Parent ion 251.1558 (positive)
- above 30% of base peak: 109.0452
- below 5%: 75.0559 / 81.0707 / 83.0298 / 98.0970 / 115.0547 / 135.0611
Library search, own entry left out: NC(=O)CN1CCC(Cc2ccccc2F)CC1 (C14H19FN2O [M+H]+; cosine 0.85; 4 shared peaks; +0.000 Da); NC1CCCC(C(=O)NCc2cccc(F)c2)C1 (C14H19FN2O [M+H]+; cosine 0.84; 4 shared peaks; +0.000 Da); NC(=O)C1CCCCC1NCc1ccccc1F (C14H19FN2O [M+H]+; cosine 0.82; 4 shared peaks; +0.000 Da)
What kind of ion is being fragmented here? [M+H]+
exact_mass_neutral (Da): 250.1481
Formulas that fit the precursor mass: C14H19FN2O (+1.5 ppm), C11H20F2N2O2 (-3.0 ppm), C13H24ClFO (-5.8 ppm), C9H22N4O2S (+8.7 ppm); 9 CHNOPSFCl formulas within 10 ppm
Elemental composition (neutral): C14H19FN2O
What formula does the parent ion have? C14H20FN2O+
Main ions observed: 135.0611 C9H8F+, 109.0452 C7H6F+
Notable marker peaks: 109.0452 = fluorobenzyl
Structural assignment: CNC(=O)NCC1(c2ccc(F)cc2)CCCC1
Name: 1-{[1-(4-fluorophenyl)cyclopentyl]methyl}-3-methylurea
Which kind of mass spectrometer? Bruker timsTOF Pro 2
Which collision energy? 40 eV
CCS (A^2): 156.7
